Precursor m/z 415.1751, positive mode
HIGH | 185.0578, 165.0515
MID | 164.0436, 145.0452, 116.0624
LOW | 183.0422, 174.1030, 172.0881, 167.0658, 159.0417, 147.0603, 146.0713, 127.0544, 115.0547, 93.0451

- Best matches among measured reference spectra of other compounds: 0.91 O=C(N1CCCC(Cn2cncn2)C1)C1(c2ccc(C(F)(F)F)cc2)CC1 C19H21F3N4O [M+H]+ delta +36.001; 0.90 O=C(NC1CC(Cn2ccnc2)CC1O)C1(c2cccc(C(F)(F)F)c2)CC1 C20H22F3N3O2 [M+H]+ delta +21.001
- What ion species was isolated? [M+H]+
- Formula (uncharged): C22H21F3N4O
- Fragment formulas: 185.0578 C10H8F3+; 183.0422 C10H6F3+; 174.1030 C10H12N3+; 167.0658 C10H9F2+; 165.0515 C10H7F2+; 145.0452 C10H6F+; 115.0547 C9H7+
- What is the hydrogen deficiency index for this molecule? 13
- SMILES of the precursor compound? c1ccn2c(C3CCCN(C(=O)C4(c5cccc(C(F)(F)F)c5)CC4)C3)nnc2c1
- Which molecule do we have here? 3-{[1,2,4]triazolo[4,3-a]pyridin-3-yl}-1-{1-[3-(trifluoromethyl)phenyl]cyclopropanecarbonyl}piperidine
- Instrument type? Bruker timsTOF Pro 2
- Collision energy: 60 eV
- CCS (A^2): 183.7
